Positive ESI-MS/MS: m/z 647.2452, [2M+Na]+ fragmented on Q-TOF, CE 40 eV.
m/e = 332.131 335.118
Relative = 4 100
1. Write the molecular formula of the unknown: C18H17FN2O2
